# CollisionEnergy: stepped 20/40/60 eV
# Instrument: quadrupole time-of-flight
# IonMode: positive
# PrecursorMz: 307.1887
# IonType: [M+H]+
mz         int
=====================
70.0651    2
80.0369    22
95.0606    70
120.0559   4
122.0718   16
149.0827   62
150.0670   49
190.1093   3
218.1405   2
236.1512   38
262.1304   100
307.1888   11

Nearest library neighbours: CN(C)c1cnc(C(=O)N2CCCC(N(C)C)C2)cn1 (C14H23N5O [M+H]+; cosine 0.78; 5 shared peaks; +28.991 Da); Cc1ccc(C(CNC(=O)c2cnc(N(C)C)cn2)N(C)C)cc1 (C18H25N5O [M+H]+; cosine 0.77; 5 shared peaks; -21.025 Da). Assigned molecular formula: C14H22N6O2. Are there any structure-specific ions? 70.0651 = pyrrolinium (proline/pyrrolidine immonium). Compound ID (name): 5-(dimethylamino)-N-[1-(ethylcarbamoyl)pyrrolidin-3-yl]pyrazine-2-carboxamide. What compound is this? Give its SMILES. CCNC(=O)N1CCC(NC(=O)c2cnc(N(C)C)cn2)C1.
